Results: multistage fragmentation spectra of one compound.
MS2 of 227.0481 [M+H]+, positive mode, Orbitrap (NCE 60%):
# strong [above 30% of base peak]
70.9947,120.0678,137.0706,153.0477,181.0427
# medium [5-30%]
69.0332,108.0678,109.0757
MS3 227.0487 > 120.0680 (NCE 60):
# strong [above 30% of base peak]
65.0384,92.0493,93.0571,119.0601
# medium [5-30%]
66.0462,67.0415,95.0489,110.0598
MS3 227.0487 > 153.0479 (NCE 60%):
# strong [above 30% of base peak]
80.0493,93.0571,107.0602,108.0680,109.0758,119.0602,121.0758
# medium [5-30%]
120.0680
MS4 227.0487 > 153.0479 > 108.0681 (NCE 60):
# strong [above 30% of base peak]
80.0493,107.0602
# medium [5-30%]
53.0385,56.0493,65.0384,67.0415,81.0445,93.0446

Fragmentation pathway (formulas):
C9H11N2O3S+ -(C2H2O3)-> C7H9N2S+ -(CHS)-> C6H8N2+
Suggest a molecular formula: C9H10N2O3S
Inferred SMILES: N1(c2nc(CC(=O)O)cs2)CCCC1=O
